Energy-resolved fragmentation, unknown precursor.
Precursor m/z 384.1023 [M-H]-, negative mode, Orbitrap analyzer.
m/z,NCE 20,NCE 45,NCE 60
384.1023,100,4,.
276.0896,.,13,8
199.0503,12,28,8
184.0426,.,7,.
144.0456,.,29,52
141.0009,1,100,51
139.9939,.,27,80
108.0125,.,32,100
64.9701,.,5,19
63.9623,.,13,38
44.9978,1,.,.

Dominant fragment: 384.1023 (C19H18N3O4S-) at low energy, 108.0125 (C2H6NO2S-) at high energy.
Formula	C19H19N3O4S
Smiles	CN(C)S(=O)(=O)c1ccc(C(=O)NCc2ccnc(-c3ccco3)c2)cc1
